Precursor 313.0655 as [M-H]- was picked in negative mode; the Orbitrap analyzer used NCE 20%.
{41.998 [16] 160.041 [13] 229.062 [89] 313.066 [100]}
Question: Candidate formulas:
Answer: C14H8F2N6O (0.0 ppm), C16H14N2O3S (+0.8 ppm), C14H19O4PS (-4.4 ppm); 37 CHNOPSFCl formulas within 5 ppm
Question: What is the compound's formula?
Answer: C16H14N2O3S
Question: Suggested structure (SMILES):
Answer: O=C(NCCNc1cc(=O)oc2ccccc12)c1cccs1
